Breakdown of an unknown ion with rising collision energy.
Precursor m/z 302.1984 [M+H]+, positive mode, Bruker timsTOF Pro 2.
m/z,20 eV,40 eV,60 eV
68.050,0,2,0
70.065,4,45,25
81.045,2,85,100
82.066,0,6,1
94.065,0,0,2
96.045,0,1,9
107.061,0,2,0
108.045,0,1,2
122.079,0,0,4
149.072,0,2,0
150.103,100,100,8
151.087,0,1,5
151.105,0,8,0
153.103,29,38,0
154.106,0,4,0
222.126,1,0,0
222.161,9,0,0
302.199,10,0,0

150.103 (C8H12N3+) is most intense at low collision energy but is overtaken by 81.045 (C4H5N2+) at high collision energy.
Question: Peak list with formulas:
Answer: 153.103 C8H13N2O+; 150.103 C8H12N3+; 81.045 C4H5N2+; 70.065 C4H8N+
Question: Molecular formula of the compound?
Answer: C16H23N5O
Question: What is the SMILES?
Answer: CN(C)Cc1cc(OC2CCN(Cc3c[nH]cn3)C2)ccn1
